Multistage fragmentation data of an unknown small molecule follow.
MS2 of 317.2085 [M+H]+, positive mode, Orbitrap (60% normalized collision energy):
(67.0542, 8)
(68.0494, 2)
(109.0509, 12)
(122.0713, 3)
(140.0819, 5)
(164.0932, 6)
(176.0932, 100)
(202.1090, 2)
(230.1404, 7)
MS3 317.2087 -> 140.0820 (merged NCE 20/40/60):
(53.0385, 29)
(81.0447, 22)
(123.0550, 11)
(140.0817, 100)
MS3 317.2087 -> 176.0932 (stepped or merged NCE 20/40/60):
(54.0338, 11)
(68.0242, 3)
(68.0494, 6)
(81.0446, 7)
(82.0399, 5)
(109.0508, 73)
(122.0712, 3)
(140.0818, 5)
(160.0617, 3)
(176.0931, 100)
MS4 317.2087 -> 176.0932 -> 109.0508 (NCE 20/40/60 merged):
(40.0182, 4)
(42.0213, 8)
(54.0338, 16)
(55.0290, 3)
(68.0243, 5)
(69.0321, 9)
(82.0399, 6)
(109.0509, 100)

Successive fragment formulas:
C16H25N6O+ -(C8H15NO)-> C8H10N5+
formula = C16H24N6O
smiles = n1cnc2nc(C)c(C)c(N3CCC(N4CCC(O)C4)CC3)n12
